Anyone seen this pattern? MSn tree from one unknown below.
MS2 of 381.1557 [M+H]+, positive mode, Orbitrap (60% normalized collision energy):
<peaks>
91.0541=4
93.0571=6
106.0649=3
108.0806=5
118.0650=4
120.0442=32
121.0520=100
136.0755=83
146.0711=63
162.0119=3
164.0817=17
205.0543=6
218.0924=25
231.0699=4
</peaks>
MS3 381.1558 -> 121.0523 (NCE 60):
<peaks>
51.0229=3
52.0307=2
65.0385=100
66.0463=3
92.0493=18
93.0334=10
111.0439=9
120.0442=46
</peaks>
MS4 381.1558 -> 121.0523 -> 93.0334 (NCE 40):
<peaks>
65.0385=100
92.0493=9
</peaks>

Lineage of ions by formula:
C20H21N4O4+ -(C13H14N3O3)-> C7H7NO+ -(CH2N)-> C6H5O+
- Which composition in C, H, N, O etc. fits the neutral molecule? C20H20N4O4
- Proposed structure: c1cncc2c1NC(=O)CCN2C(=O)C1CC(=O)N(c2ccccc2OC)C1
